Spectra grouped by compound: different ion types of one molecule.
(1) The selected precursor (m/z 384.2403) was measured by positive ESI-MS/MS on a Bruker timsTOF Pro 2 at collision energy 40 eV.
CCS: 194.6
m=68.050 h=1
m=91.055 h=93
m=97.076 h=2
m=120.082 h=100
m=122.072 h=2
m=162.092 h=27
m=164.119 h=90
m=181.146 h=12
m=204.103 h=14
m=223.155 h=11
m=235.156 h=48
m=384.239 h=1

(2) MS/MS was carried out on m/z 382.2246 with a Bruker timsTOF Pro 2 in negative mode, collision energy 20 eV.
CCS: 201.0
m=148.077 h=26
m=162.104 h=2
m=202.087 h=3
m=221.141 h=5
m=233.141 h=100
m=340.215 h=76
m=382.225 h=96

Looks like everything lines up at 383.2330 from 384.2403 as [M+H]+, 383.2319 from 382.2246 as [M-H]- neutral.
From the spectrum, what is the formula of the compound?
C21H29N5O2
Top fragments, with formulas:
from the [M-H]- precursor, 340.215 C19H26N5O-, 233.141 C12H17N4O-, 221.141 C11H17N4O-, 202.087 C12H12NO2-, 148.077 C9H10NO-
Structure, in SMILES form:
CC(=O)N(CCC(=O)NC1CCCn2nc(C(C)C)nc21)Cc1ccccc1
